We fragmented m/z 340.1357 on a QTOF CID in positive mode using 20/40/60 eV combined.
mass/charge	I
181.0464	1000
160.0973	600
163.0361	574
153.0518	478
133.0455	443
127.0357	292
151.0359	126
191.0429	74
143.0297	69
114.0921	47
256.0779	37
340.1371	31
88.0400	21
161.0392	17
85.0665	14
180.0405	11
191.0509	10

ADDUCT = [M+H]+
FORMULA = C17H19F2NO4
SMILES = O=C(O)CN(C(=O)C1CC1c1ccc(F)c(F)c1)C1CCOCC1
